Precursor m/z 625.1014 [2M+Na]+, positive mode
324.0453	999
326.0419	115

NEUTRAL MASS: 301.0555
FORMULA: C11H15N3O3S2
INSTRUMENT: Bruker timsTOF Pro 2
COLLISION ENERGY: stepped 20/40/60 eV
CCS: 236.8
